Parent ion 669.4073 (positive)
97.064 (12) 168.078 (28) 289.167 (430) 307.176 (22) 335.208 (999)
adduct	[2M+H]+
formula	C17H26N4O3
fragments	335.208 C17H27N4O3+, 289.167 C15H21N4O2+
smiles	CCOC(=O)c1ncn(C2CCN(C(=O)C3(C)CCC3)CC2)c1N
instrument	Bruker timsTOF Pro 2
collision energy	40 eV
ccs	276.2
